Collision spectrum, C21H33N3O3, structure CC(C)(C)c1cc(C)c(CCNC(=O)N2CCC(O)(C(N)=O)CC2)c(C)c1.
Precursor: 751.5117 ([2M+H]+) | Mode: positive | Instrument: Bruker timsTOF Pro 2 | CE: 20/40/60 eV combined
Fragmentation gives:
100.076 [9]  145.098 [73]  146.097 [3]  189.164 [8]  376.259 [100]
